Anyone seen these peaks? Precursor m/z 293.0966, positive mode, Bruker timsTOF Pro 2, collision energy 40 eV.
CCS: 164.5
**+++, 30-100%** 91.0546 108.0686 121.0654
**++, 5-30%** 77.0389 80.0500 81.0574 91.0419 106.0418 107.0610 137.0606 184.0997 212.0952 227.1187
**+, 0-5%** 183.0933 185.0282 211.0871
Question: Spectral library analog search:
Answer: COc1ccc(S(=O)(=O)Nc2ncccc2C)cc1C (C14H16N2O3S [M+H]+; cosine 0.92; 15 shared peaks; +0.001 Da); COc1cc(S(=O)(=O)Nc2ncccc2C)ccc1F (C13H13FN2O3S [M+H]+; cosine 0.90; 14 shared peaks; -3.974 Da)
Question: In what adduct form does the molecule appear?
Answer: [M+H]+
Question: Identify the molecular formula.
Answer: C14H16N2O3S
Question: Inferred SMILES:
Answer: c1cc(OC)cc(C)c1S(=O)(=O)Nc1ncccc1C
